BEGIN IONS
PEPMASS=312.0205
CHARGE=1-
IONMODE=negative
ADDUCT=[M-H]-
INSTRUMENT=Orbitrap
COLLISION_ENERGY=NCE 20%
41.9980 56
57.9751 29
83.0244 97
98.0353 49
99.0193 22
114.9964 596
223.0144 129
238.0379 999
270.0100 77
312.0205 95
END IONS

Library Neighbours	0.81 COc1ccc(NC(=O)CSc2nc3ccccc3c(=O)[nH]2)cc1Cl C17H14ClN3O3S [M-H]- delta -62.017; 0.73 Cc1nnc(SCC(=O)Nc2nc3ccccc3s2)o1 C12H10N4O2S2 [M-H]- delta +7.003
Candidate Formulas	C8H16ClF3NO2PS (-0.7 ppm), C12H12ClN3O3S (-3.2 ppm), C8H14Cl2N5O2P (+5.0 ppm); 38 CHNOPSFCl formulas within 5 ppm
Formula	C12H12ClN3O3S
Precursor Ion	C12H11ClN3O3S-
Fragments	270.0100 C10H9ClN3O2S-; 83.0244 C3H3N2O-; 41.9980 CNO-
Smiles	COc1ccc(NC(=O)CSc2nnc(C)o2)cc1Cl
Name	N-(3-chloro-4-methoxyphenyl)-2-[(5-methyl-1,3,4-oxadiazol-2-yl)sulfanyl]acetamide
